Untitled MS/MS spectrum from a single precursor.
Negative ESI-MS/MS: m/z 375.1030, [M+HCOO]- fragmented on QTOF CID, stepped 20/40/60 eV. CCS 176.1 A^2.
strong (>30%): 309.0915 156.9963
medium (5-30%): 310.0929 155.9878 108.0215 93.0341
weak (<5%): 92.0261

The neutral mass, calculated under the [M+HCOO]- assumption, is 375.1030 - 44.9982 = 330.1048 Da.
Mass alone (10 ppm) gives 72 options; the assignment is C14H19FN2O4S, error -0.5 ppm, RDBE 6.
Fragment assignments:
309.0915 C14H17N2O4S-, loss of CH3FO2
156.9963 C6H5O3S-, loss of C9H15FN2O3
108.0215 C6H4O2-, loss of C9H16FN2O4S
93.0341 C6H5O-, loss of C9H15FN2O5S
92.0261 C6H4O-, loss of C9H16FN2O5S
Cleavage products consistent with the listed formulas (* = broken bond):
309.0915 *c1ccccc1S(=O)(=O)N1CCCC(O)(CC(=O)NC)C1
Record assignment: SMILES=CNC(=O)CC1(O)CCCN(S(=O)(=O)c2ccccc2F)C1; formula=C14H19FN2O4S
A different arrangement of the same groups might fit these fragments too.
